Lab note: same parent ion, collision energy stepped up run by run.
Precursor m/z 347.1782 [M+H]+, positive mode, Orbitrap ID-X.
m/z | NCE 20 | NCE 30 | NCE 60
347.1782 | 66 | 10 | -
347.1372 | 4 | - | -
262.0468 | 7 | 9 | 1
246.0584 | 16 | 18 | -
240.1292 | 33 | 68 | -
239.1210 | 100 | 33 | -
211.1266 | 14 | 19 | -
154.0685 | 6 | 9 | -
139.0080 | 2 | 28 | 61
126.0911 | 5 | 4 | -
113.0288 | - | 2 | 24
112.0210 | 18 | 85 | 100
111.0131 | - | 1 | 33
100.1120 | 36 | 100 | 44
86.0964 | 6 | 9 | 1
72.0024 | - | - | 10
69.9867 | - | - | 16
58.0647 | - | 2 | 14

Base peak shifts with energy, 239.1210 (C12H19N2OS+) first, then 112.0210 (C5H6NS+) at the top of the ramp.
{"fragments": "246.0584 C13H12NO2S+, 240.1292 C12H20N2OS+, 239.1210 C12H19N2OS+, 211.1266 C11H19N2S+, 139.0080 C6H5NOS+, 113.0288 C5H7NS+, 112.0210 C5H6NS+, 111.0131 C5H5NS+", "formula": "C19H26N2O2S", "smiles": "n1c(COc2ccc(C)cc2)sc(C(=O)N(CCC)CCC)c1C"}
